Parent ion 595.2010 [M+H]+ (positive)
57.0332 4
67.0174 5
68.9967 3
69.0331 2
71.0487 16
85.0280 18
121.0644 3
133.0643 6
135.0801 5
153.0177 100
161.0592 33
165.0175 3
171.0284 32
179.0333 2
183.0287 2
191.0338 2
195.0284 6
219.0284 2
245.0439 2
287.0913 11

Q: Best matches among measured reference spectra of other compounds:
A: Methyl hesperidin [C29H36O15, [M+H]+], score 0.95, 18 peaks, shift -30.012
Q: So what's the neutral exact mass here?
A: 594.1949
Q: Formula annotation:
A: C28H34O14
Q: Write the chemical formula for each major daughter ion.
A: 287.0913 C16H15O5+; 195.0284 C9H7O5+; 171.0284 C7H7O5+; 161.0592 C10H9O2+; 153.0177 C7H5O4+; 133.0643 C9H9O+; 85.0280 C4H5O2+; 71.0487 C4H7O+
Q: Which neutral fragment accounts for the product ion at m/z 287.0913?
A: C12H20O9
Q: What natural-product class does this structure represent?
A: Shikimates and Phenylpropanoids; Flavonoids; Flavanones
Q: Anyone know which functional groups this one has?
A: ketone; phenol; alcohol; methoxy; glycoside; benzene ring
Q: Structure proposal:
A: OC1C(OC2C(Oc3cc(O)c4c(c3)OC(c3ccc(OC)cc3)CC4=O)OC(CO)C(O)C2O)OC(C)C(O)C1O
Q: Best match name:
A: Poncirin
Q: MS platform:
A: Orbitrap ID-X
Q: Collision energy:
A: 60% (normalized)
